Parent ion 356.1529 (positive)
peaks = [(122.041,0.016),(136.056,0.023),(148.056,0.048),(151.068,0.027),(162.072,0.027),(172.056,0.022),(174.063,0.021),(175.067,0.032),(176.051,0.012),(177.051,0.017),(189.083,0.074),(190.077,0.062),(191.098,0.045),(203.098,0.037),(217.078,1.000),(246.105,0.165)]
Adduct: [M+H]+
Formula: C18H18FN5O2
Precursor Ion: C18H19FN5O2+
Groups: amide; benzene ring; pyrazole; aryl fluoride
Smiles: Cc1nn(-c2ccc(F)cc2)c(C)c1C(=O)NCc1nc(C2CC2)no1
Name: N-[(3-cyclopropyl-1,2,4-oxadiazol-5-yl)methyl]-1-(4-fluorophenyl)-3,5-dimethyl-1H-pyrazole-4-carboxamide
Instrument: Bruker timsTOF Pro 2
Collision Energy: 40 eV
Ccs: 193.6
